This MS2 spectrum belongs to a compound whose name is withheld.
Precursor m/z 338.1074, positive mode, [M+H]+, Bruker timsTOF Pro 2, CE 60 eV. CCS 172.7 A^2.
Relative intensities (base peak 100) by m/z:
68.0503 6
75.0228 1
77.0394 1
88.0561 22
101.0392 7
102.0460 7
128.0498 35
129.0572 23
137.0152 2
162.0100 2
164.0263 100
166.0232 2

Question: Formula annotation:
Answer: C16H17ClFN3O2
Question: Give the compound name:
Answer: (2S,4R)-1-[3-(5-chloro-1H-indol-1-yl)propanoyl]-4-fluoropyrrolidine-2-carboxamide
Question: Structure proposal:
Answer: NC(=O)C1CC(F)CN1C(=O)CCn1ccc2cc(Cl)ccc21
